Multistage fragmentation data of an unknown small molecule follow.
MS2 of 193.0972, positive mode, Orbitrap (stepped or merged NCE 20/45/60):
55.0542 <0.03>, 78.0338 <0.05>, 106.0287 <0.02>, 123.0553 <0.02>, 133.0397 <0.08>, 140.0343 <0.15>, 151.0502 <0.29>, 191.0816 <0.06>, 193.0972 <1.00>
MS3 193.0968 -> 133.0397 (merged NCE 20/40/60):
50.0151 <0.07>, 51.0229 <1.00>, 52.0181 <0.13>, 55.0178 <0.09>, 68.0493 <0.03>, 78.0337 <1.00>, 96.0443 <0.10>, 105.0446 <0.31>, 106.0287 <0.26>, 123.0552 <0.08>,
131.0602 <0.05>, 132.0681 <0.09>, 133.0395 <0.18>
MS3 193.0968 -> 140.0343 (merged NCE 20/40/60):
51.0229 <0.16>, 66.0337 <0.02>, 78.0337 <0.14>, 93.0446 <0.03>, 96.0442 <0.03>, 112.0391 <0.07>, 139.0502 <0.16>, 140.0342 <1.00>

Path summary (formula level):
C10H13N2O2+ -(C3H8O)-> C7H5N2O+
adduct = [M+H]+
formula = C10H12N2O2
smiles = O=C(O)c1ccc(N2CCCC2)nc1
